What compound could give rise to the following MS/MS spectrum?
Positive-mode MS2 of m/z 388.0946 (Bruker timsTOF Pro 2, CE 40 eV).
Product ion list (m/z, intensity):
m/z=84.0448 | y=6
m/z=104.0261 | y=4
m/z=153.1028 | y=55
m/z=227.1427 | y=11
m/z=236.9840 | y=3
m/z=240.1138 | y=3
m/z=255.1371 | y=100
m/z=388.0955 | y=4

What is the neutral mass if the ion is [M+H]+? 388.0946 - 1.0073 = 387.0873 Da.
Mass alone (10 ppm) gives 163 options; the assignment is C16H16F3N3O3S, error +2.3 ppm, RDBE 9.
Fragment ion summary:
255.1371 C15H17N3O+, loss of CF3O2S
227.1427 C14H17N3+, loss of C2F3O3S
Substructure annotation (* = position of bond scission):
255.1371 *c1ccc(C(=O)Nc2cc(C)nc(C(C)C)n2)cc1
Everything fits Cc1cc(NC(=O)c2ccc(S(=O)(=O)C(F)(F)F)cc2)nc(C(C)C)n1, a C16H16F3N3O3S molecule.
